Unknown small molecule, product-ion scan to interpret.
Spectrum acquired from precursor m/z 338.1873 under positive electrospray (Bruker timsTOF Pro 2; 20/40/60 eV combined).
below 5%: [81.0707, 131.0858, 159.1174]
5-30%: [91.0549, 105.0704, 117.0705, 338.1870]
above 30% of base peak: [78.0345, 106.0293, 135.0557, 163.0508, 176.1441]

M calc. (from [M+H]+): 338.1873 - 1.0073 = 337.1800 Da
10 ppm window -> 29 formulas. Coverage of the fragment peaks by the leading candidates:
C17H24FN3O3 -0.4 ppm, 99%
C20H23N3O2 +3.0 ppm, 99%
C17H27N3O2S -7.0 ppm, 99%
C13H20FN9O +7.5 ppm, 86%
Tied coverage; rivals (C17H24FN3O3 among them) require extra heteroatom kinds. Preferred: C20H23N3O2, +3.0 ppm, RDBE 11.
Assigned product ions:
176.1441 C12H18N+, loss of C8H6N2O2
163.0508 C8H7N2O2+, loss of C12H17N
135.0557 C7H7N2O+, loss of C13H17NO
117.0705 C9H9+, loss of C11H15N3O2
106.0293 C6H4NO+, loss of C14H20N2O
91.0549 C7H7+, loss of C13H17N3O2
78.0345 C5H4N+, loss of C15H20N2O2
Note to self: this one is CC1(c2ccccc2)CCCN(C(=O)CNC(=O)c2ccccn2)C1, C20H23N3O2.
